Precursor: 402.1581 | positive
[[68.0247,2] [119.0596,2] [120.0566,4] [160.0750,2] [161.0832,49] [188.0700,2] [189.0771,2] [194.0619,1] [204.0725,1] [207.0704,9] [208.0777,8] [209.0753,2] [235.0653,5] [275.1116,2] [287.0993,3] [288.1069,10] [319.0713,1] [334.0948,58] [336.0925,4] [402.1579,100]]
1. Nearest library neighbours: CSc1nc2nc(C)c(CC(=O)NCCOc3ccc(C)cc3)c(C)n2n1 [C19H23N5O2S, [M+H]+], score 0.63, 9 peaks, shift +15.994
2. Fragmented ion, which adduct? [M+H]+
3. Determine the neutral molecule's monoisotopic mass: 401.1497
4. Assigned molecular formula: C17H22F3N5OS
5. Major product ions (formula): 334.0948 C12H15F3N5OS+, 288.1069 C11H13F3N5O+, 207.0704 C9H11N4S+
6. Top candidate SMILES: CSc1nc2nc(C)c(CC(=O)N(CC(F)(F)F)C(C)C3CC3)c(C)n2n1
7. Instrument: Bruker timsTOF Pro 2
8. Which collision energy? 20/40/60 eV combined
9. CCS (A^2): 192.0
